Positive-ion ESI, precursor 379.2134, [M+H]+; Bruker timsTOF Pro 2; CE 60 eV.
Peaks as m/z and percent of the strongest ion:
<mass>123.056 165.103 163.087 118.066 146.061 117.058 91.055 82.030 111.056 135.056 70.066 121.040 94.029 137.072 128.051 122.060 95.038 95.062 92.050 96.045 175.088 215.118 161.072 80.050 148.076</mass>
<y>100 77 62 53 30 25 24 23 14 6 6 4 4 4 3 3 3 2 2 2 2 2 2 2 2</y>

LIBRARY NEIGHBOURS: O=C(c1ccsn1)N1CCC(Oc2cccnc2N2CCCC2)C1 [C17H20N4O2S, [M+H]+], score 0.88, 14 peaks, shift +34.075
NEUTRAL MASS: 378.2056
FORMULA: C22H26N4O2
FRAGMENTS: 165.103 C9H13N2O+; 163.087 C9H11N2O+; 146.061 C9H8NO+; 123.056 C6H7N2O+; 118.066 C8H8N+
GROUPS: amide; pyridine; pyrrolidine
SMILES: O=C(C1CC1c1cccnc1)N1CCC(Oc2cccnc2N2CCCC2)C1
